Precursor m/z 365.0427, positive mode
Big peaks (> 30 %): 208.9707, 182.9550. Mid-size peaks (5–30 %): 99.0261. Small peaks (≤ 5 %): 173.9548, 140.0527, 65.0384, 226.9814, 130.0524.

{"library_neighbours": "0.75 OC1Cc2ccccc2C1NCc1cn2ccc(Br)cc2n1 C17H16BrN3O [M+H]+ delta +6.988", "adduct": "[M+H]+", "formula": "C15H17BrN4S", "precursor_ion": "C15H18BrN4S+", "fragments": "208.9707 C8H6BrN2+; 140.0527 C7H10NS+", "smiles": "Cc1nc(C)c(CCNCc2cn3ccc(Br)cc3n2)s1", "instrument": "Orbitrap ID-X", "collision_energy": "NCE 60"}
